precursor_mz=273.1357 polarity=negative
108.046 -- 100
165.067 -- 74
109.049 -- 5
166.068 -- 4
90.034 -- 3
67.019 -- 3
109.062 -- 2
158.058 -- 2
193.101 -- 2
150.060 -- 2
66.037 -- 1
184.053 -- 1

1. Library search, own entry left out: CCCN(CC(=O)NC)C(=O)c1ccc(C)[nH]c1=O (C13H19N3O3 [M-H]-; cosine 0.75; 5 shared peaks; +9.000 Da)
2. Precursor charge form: [M-H]-
3. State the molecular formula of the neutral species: C14H18N4O2
4. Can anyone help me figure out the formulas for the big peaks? 165.067 C8H9N2O2-; 108.046 C6H6NO-
5. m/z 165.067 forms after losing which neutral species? C6H8N2
6. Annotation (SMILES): CCOc1nc(C)ccc1C(=O)N(C)Cc1c[nH]cn1
7. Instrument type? Bruker timsTOF Pro 2
8. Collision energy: 40 eV
9. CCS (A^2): 170.6
